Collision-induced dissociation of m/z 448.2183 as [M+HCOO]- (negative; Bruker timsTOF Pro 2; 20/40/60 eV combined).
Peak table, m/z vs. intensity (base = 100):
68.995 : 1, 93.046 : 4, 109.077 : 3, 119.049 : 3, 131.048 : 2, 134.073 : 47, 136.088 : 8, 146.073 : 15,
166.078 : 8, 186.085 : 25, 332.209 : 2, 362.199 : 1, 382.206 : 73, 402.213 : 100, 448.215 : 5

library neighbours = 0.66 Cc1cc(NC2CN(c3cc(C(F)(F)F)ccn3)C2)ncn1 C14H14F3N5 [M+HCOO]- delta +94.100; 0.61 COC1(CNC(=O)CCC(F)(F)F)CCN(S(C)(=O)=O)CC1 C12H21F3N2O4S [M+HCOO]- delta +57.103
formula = C18H28F3N5O2
fragments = 402.213 C18H27F3N5O2-, 382.206 C18H26F2N5O2-, 134.073 C7H8N3-
neutral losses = CH2O2 (formic acid from the adduct) to 402.213
smiles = Cc1nn(C)c(C)c1C(NC(=O)NC1CCN(C(=O)C(C)C)CC1)C(F)(F)F
